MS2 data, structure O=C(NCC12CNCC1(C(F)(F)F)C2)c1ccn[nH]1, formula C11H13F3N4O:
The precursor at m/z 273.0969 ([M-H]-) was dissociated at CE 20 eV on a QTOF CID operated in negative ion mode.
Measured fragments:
+++ (> 30 %): 273.0978 [C11H12F3N4O-],253.0912 [C11H11F2N4O-] | ++ (5–30 %): 110.0364 [C4H4N3O-] | + (≤ 5 %): 233.0843 [C11H10FN4O-],213.0782 [C11H9N4O-],190.0422 [C9H5FN3O-],185.0531 [C8H7F2N2O-]
CCS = 159.5
